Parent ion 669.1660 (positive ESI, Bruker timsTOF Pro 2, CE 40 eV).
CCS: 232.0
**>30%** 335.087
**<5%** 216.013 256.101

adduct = [2M+H]+
formula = C16H15FN2O3S
